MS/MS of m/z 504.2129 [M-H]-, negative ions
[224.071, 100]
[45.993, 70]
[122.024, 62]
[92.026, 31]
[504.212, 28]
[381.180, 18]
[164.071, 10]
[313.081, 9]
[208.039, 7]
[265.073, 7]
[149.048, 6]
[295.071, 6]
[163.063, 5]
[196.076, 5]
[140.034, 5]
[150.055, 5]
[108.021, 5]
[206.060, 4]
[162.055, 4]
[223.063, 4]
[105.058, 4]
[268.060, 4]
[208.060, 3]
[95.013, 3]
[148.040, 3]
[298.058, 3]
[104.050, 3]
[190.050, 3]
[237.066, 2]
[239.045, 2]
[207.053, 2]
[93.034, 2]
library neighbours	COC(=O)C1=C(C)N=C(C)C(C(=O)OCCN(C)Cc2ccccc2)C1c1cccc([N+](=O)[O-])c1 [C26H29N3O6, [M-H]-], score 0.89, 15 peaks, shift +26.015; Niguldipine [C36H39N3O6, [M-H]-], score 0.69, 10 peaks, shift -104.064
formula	C28H31N3O6
fragments	381.180 C22H25N2O4-; 313.081 C16H13N2O5-; 224.071 C14H10NO2-; 208.039 C13H6NO2-; 164.071 C9H10NO2-; 149.048 C8H7NO2-; 122.024 C6H4NO2-; 45.993 NO2-
smiles	COC(=O)C1=C(C)NC(C)=C(C(=O)OC2CCCN(Cc3ccccc3)C2)C1c1cccc([N+](=O)[O-])c1
name	Benidipine
instrument	Orbitrap ID-X, MSn scans merged into one pseudo-MS2
collision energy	merged NCE 20/30/40/60
